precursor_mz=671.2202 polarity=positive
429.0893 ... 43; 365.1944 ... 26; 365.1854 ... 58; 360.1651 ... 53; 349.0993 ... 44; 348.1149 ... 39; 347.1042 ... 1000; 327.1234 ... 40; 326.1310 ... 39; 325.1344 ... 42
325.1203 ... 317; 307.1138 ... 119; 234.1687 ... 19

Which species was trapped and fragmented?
[2M+Na]+
What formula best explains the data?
C15H20N2O4S
MS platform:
Bruker timsTOF Pro 2
CE:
40 eV
Collision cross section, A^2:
237.5
